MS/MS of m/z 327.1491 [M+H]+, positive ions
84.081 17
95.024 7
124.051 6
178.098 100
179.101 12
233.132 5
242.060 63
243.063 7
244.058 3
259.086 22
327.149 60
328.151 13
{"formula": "C14H22N4O3S", "fragments": "259.086 C9H15N4O3S+, 242.060 C9H12N3O3S+, 233.132 C10H21N2O2S+, 178.098 C9H12N3O+, 124.051 C5H6N3O+, 95.024 C4H3N2O+, 84.081 C5H10N+", "diagnostic_ions": "84.081 = tetrahydropyridinium (piperidine type)", "groups": "amide, sulfonamide, piperidine, pyrazole", "smiles": "C1CCCC1NS(=O)(=O)C1CCCN(C(=O)c2cc[nH]n2)C1", "instrument": "Bruker timsTOF Pro 2", "collision_energy": "20 eV", "ccs": "173.0"}
